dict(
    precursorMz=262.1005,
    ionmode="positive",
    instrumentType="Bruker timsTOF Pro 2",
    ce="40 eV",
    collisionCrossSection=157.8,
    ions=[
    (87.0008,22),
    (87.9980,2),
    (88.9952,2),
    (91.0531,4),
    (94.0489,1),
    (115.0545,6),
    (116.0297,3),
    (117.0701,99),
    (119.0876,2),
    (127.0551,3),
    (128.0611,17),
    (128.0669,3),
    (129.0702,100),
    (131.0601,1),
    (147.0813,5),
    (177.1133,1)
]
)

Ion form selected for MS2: [M+H]+. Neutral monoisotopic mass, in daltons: 261.0936. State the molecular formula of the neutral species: C13H15N3OS. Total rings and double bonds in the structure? 8. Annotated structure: C1c2ccccc2CC1(CO)NCc1nncs1.
